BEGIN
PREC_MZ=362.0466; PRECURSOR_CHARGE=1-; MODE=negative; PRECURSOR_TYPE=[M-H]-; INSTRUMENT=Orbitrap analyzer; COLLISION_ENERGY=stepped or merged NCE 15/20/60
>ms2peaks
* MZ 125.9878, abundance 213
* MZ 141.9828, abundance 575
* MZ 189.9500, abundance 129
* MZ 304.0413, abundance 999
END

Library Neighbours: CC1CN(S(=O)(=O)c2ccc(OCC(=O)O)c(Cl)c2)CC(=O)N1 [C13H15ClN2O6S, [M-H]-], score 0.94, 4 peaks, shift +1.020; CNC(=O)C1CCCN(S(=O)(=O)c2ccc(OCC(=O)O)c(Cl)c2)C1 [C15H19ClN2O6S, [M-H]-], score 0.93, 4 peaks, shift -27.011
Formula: C14H18ClNO6S
Precursor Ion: C14H17ClNO6S-
Smiles: COC1CC(N(C)S(=O)(=O)c2ccc(OCC(=O)O)c(Cl)c2)C1
